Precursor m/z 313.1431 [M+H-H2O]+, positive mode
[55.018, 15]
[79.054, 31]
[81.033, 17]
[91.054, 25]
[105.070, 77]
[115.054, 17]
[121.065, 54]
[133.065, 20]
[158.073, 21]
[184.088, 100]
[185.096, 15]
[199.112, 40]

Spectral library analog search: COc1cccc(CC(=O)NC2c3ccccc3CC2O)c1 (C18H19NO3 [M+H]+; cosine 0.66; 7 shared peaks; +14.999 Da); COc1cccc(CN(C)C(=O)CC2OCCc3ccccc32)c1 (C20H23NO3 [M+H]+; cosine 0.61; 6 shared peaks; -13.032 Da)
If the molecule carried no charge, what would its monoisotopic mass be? 330.1467
Possible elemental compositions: C19H22O5 (-1.0 ppm), C14H23ClN4O3 (+1.6 ppm), C10H16F2N10O (-3.9 ppm), C9H24Cl2N8O (+4.2 ppm); 26 CHNOPSFCl formulas within 5 ppm
What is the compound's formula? C19H22O5
Determine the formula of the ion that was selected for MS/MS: C19H21O4+
Which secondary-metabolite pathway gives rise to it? Terpenoids / Diterpenoids
Name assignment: 5'-(furan-3-yl)-4a-hydroxy-4,7-dimethylspiro[5,6,7,8a-tetrahydro-1H-naphthalene-8,3'-oxolane]-2,2'-dione
In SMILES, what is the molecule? CC1=CC(=O)CC2C1(O)CCC(C)C21CC(c2ccoc2)OC1=O
Instrument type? Orbitrap ID-X
Collision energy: 60% (normalized)
